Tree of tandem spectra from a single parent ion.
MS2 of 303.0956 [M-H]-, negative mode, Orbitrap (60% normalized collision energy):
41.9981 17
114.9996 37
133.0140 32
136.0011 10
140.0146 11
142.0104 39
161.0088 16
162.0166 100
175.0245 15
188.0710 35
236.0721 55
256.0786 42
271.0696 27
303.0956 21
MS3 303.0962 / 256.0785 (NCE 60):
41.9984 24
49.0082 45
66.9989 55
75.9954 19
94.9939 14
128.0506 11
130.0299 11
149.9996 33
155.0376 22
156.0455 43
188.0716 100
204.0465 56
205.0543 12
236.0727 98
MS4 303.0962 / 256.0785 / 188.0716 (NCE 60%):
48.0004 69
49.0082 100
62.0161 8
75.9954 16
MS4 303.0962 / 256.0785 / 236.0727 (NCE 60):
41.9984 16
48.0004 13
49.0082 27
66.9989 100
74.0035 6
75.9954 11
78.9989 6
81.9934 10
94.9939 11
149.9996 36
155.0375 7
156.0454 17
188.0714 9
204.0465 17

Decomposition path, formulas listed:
C13H14F3N2O3-, minus CH2FN gives C12H12F2NO3-, minus CH2F2O gives C11H10NO2-
C13H14F3N2O3-, minus CH2FN gives C12H12F2NO3-, minus FH gives C12H11FNO3-
{"formula": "C13H15F3N2O3", "smiles": "COC1CCN(C(=O)c2cc(C(F)(F)F)c[nH]c2=O)CC1"}
